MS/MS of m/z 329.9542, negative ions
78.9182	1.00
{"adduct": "[M-H]-", "neutral_mass": "330.9611", "formula": "C12H11BrClNO3", "fragments": "78.9182 Br-", "groups": "carboxylic acid; amide; benzene ring; pyrrolidine; aryl chloride; aryl bromide", "smiles": "O=C(O)C1CCCN1C(=O)c1cc(Br)ccc1Cl", "instrument": "Bruker timsTOF Pro 2", "collision_energy": "40 eV", "ccs": "162.6"}
